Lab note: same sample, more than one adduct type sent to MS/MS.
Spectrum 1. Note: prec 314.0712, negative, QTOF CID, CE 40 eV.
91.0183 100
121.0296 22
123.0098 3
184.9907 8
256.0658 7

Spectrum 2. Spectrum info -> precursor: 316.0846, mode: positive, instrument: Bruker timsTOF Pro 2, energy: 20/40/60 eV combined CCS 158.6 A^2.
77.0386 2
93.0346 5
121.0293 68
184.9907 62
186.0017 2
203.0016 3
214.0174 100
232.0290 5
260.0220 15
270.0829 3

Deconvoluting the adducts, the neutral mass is 315.0785 from 314.0712 as [M-H]-, 315.0773 from 316.0846 as [M+H]+.
Question: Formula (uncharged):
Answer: C13H17NO6S
Question: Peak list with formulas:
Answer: from the [M-H]- precursor, 256.0658 C11H14NO4S-, 184.9907 C7H5O4S-, 121.0296 C7H5O2-, 91.0183 C6H3O-
Question: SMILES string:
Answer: CCC(C)N(CC(=O)O)S(=O)(=O)c1cccc2c1OCO2
